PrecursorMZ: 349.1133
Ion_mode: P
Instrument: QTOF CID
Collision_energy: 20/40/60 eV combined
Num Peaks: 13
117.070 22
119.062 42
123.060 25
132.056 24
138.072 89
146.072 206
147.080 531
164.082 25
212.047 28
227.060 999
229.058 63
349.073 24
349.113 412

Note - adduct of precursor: [M+H]+. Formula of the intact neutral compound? C16H17FN4O2S. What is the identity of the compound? N-[1-(4-fluorophenyl)ethyl]-1,3-dimethyl-1H-pyrazolo[3,4-b]pyridine-5-sulfonamide. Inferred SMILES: Cc1nn(C)c2ncc(S(=O)(=O)NC(C)c3ccc(F)cc3)cc12.
